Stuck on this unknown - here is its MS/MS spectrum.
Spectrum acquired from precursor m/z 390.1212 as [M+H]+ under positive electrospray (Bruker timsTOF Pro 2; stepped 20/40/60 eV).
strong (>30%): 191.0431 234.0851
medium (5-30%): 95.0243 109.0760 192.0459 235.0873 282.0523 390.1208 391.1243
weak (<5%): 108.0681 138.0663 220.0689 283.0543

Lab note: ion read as [M+H]+, so M = 390.1212 - 1.0073 = 389.1139 Da.
Mass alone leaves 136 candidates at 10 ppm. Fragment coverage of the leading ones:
C17H16FN5O5 +1.0 ppm, 97%
C15H18F3N5O2S +1.5 ppm, 96%
C14H17F2N5O6 -2.0 ppm, 97%
C11H20N9O3PS -2.1 ppm, 97%
C18H12FN9O -2.5 ppm, 97%
C15H18F3N5O2S and C17H16FN5O5 explain the fragments about equally well. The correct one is C15H18F3N5O2S (+1.5 ppm, RDBE 8).
My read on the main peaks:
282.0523 C9H11F3N3O2S+, loss of C6H8N2
234.0851 C9H11F3N3O+, loss of C6H8N2OS
191.0431 C7H6F3N2O+, loss of C8H13N3OS
109.0760 C6H9N2+, loss of C9H10F3N3O2S
95.0243 C4H3N2O+, loss of C11H16F3N3OS
Suggested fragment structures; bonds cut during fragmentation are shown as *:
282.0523 *N(CCS(*)=O)C(=O)c1cnn(CCC(F)(F)F)c1
234.0851 *CCN(*)C(=O)c1cnn(CCC(F)(F)F)c1
191.0431 *C(=O)c1cnn(CCC(F)(F)F)c1
109.0760 *CC(*)c1cnn(C)c1
Record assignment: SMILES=Cn1cc(C2CS(=O)CCN2C(=O)c2cnn(CCC(F)(F)F)c2)cn1; formula=C15H18F3N5O2S
